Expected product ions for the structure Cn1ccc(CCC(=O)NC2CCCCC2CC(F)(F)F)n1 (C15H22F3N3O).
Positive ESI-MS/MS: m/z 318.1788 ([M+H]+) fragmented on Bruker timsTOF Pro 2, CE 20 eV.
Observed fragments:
S (30-100%): 137.0718	318.1795 | M (5-30%): 95.0609	136.0877 | W (0-5%): 109.0766
Collision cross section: 171.8
